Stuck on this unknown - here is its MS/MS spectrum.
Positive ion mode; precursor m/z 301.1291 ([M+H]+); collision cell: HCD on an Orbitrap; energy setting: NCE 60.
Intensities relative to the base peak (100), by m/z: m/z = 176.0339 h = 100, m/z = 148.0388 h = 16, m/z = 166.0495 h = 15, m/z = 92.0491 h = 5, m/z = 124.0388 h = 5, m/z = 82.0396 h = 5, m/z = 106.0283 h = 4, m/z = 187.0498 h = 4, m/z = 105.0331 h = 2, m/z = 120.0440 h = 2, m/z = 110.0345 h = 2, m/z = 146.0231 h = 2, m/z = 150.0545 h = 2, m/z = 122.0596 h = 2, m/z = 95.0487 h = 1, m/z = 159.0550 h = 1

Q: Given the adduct [M+H]+, what is the neutral mass? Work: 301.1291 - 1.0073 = 300.1218 Da.
The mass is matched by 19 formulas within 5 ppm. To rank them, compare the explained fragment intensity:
C15H16N4O3 -1.4 ppm, 100%
C9H17N8O2P +2.0 ppm, 100%
C10H17ClN8O +1.5 ppm, 99%
C13H18F2N4S -0.7 ppm, 75%
Candidate C15H16N4O3 preferred (-1.4 ppm, RDBE 10); candidates such as C9H17N8O2P achieve the same coverage only with more heteroatom kinds.
Peak-by-peak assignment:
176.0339 C9H6NO3+, loss of C6H11N3
148.0388 C8H6NO2+, loss of C7H11N3O
106.0283 C6H4NO+, loss of C9H13N3O2
92.0491 C6H6N+, loss of C9H11N3O3
82.0396 C3H4N3+, loss of C12H13NO3
Match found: C15H16N4O3 / CC(C)n1cc(NC(=O)c2ccc3c(c2)NC(=O)CO3)cn1
